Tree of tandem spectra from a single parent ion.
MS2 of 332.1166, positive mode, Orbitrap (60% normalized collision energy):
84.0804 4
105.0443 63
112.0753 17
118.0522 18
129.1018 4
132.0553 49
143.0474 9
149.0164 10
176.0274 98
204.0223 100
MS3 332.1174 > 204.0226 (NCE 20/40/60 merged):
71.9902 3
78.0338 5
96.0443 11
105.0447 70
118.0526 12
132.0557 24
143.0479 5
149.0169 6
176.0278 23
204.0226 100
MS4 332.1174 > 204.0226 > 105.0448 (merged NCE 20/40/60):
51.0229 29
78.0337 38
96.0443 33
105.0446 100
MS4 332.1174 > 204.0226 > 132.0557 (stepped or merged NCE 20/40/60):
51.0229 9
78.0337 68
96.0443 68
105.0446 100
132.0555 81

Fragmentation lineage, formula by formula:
C15H18N5O2S+ -(C6H12N2O)-> C9H6N3OS+ -(C3HNOS)-> C6H5N2+
adduct	[M+H]+
formula	C15H17N5O2S
smiles	NC(=O)C1CCN(C(=O)c2snc(-c3ccccn3)c2N)CC1
name	1-[4-AMINO-3-(PYRIDIN-2-YL)-1,2-THIAZOLE-5-CARBONYL]PIPERIDINE-4-CARBOXAMIDE
